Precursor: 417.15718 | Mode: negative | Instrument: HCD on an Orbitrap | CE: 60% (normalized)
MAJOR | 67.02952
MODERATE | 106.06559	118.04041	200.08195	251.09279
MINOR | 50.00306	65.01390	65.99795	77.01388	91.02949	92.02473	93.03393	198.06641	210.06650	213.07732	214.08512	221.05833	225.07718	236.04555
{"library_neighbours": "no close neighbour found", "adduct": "[M-H]-", "formula": "C23H22N4O4", "precursor_ion": "C23H21N4O4-", "fragments": "251.09279 C14H11N4O-; 200.08195 C11H10N3O-; 118.04041 C6H4N3-; 106.06559 C7H8N-; 67.02952 C3H3N2-", "rdbe": "15", "smiles": "CCOc1ccccc1C1C=C(C(=O)O)Nc2c(C(=O)Nc3cccc(C)c3)cnn21"}
